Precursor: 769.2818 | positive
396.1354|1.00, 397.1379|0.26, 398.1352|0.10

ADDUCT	[2M+Na]+
FORMULA	C19H23N3O3S
RDBE	10
INSTRUMENT	Bruker timsTOF Pro 2
COLLISION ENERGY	20 eV
CCS	283.7
